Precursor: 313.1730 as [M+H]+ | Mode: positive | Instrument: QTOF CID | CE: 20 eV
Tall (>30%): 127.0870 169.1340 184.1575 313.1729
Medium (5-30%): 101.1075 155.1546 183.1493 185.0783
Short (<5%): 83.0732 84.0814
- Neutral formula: C16H22F2N2O2
- What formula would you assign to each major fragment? 185.0783 C10H11F2O+, 184.1575 C10H20N2O+, 183.1493 C10H19N2O+, 169.1340 C9H17N2O+, 127.0870 C6H11N2O+
- SMILES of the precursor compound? c1cc(OC(C(=O)N2CCC(CN)C2)C(C)C)c(F)cc1F
- Name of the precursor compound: 1-[3-(aminomethyl)pyrrolidin-1-yl]-2-(2,4-difluorophenoxy)-3-methylbutan-1-one
